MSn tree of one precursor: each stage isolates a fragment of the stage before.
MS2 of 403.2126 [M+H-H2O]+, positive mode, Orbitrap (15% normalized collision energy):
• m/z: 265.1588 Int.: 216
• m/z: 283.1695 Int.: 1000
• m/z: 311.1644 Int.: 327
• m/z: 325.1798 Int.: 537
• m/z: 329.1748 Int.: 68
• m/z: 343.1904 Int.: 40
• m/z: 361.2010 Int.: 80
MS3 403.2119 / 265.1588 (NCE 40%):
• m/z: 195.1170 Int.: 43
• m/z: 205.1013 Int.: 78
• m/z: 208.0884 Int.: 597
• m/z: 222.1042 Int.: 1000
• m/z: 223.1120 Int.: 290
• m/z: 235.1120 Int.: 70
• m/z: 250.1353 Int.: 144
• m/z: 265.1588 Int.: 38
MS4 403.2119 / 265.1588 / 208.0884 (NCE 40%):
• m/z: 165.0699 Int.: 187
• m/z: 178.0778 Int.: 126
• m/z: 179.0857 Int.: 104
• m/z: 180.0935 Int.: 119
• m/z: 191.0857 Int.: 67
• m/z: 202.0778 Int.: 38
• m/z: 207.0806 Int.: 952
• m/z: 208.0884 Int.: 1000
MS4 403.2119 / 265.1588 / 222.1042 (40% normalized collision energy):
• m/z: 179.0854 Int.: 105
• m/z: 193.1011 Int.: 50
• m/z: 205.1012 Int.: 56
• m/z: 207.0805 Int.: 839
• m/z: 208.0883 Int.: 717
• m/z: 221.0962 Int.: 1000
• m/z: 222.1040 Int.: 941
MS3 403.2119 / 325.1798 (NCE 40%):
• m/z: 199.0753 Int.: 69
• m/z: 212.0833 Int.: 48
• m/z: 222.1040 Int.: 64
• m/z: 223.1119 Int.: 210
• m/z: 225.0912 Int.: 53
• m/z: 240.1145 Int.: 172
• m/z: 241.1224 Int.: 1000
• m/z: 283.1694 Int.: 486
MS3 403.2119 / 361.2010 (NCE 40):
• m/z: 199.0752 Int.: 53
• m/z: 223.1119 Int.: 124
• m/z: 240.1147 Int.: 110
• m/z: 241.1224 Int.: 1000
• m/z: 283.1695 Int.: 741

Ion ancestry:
C23H31O6+, minus C4H10O5 gives C19H21O+, minus C4H9 gives C15H12O+
C23H31O6+, minus C4H10O5 gives C19H21O+, minus C3H7 gives C16H14O+
C23H31O6+, minus C2H6O3 gives C21H25O3+
C23H31O6+, minus C2H2O gives C21H29O5+
- Formula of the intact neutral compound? C23H32O7
- Class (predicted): Lipids and lipid-like molecules > Prenol lipids > Diterpenoids
- Elucidated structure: COC(=O)C1(C)CCC(O)C2(C)c3cc(O)c(C(C)C)cc3C(O)C(OC(C)=O)C12
